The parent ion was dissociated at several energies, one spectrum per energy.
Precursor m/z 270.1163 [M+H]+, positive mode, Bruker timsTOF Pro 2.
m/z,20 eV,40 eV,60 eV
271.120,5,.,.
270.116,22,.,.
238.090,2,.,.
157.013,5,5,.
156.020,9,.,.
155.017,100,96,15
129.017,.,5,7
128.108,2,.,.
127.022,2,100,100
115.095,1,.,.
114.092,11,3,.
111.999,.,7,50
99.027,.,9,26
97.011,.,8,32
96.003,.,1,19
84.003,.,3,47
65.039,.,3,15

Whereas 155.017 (C7H7O2S+) is the most intense fragment under gentle conditions, 127.022 (C6H7OS+) prevails under harsh ones.
fragments	155.017 C7H7O2S+; 127.022 C6H7OS+; 114.092 C6H12NO+; 111.999 C5H4OS+; 99.027 C5H7S+; 97.011 C5H5S+; 96.003 C5H4S+; 84.003 C4H4S+
formula	C13H19NO3S
smiles	COCC1CCCN1Cc1ccc(C(=O)OC)s1
